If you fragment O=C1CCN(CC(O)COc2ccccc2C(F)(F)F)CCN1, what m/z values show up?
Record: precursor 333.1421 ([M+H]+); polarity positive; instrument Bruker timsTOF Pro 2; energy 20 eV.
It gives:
127.087 6 C6H11N2O+
153.102 3 C8H13N2O+
248.089 4 C11H13F3NO2+
273.121 3 C13H16F3N2O+
291.132 74 C13H18F3N2O2+
293.130 13 C15H18FN2O3+
333.143 100 C15H20F3N2O3+
